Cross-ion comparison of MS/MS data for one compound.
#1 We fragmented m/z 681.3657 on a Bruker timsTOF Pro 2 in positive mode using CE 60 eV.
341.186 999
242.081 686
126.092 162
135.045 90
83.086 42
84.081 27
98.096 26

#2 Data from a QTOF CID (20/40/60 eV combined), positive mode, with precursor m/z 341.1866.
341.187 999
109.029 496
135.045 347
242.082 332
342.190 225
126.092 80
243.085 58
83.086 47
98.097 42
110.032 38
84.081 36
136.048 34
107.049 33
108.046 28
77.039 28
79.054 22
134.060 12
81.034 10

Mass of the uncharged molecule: 340.1792 from 681.3657 as [2M+H]+; 340.1793 from 341.1866 as [M+H]+.
{"formula": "C20H24N2O3", "fragments": "from the [2M+H]+ precursor, 341.186 C20H25N2O3+; 242.081 C14H12NO3+; 126.092 C7H12NO+; 83.086 C6H11+", "smiles": "Cc1cc(C(=O)N2CCCC(C)C2)ccc1NC(=O)c1occc1C"}
